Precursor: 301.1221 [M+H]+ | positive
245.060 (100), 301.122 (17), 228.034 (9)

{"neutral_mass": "300.1144", "formula": "C13H20N2O4S", "neutral_losses": "C4H8 (butene) to 245.060", "smiles": "CC(C)(C)NS(=O)(=O)c1ccc(C(=O)N2CCCC2)o1", "instrument": "Bruker timsTOF Pro 2", "collision_energy": "20 eV", "ccs": "172.4"}
